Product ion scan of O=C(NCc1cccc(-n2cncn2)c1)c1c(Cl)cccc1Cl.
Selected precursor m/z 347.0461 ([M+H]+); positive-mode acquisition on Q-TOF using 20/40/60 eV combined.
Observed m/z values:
mz:77.0392 ab:8 "C6H5+"
mz:104.0501 ab:12 "C7H6N+"
mz:131.0606 ab:78
mz:158.0716 ab:17 "C9H8N3+"
mz:159.0787 ab:9
mz:172.9565 ab:26 "C7H3Cl2O+"
mz:347.0473 ab:100 "C16H13Cl2N4O+"
CCS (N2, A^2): 180.1
